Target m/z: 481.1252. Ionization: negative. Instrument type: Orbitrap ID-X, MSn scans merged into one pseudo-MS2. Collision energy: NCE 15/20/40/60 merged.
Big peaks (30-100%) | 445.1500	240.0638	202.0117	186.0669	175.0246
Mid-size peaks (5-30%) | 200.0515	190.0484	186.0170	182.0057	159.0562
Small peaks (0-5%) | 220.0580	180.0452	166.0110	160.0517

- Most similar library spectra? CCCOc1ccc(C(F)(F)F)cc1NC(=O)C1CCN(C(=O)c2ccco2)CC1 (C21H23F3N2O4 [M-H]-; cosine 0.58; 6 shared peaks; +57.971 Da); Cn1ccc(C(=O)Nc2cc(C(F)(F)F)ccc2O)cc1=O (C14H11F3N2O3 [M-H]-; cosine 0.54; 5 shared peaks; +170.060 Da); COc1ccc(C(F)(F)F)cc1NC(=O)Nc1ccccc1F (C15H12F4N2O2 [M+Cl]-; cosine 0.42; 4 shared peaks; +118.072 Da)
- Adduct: [M+Cl]-
- Candidate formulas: C11H28FN10O2PS2 (-0.4 ppm), C22H21F3N4O3 (-1.7 ppm), C17H32FO8PS (+4.1 ppm); 126 CHNOPSFCl formulas within 5 ppm
- From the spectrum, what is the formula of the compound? C22H21F3N4O3
- SMILES: COc1ccc(C(F)(F)F)cc1NC(=O)C1CCCN(c2ccc(-c3ccco3)nn2)C1
